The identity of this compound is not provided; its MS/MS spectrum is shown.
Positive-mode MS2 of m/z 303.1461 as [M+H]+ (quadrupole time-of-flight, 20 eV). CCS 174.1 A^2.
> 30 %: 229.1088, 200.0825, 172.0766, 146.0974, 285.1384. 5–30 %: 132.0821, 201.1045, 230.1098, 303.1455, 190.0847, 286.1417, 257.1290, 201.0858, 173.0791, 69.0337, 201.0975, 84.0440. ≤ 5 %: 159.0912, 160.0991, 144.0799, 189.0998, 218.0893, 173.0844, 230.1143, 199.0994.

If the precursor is [M+H]+, then M = 303.1461 - 1.0073 = 302.1388 Da.
My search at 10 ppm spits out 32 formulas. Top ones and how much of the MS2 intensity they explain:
C7H20ClFN8O2 +2.1 ppm, 87%
C15H18N4O3 +3.1 ppm, 94%
C13H15FN8 -5.1 ppm, 89%
C9H19N8O2P +6.5 ppm, 93%
Equal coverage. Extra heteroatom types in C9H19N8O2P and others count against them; C15H18N4O3 stands (+3.1 ppm, RDBE 9).
So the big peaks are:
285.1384 C15H17N4O2+, loss of water (H2O)
229.1088 C12H13N4O+, loss of C3H6O2 (methyl acetate or propionic acid)
200.0825 C11H10N3O+, loss of C4H9NO2
84.0440 C4H6NO+, loss of C11H13N3O2
69.0337 C4H5O+, loss of C11H14N4O2
Substructure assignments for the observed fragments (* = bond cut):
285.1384 *C(=O)C(C)CNC(=O)c1nnn(-c2cccc(C)c2)c1C
229.1088 *CNC(=O)c1nnn(-c2cccc(C)c2)c1C
200.0825 *C(=O)c1nnn(-c2cccc(C)c2)c1C
69.0337 *CC(C)C(*)=O
Record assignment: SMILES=Cc1cccc(-n2nnc(C(=O)NCC(C)C(=O)O)c2C)c1; formula=C15H18N4O3
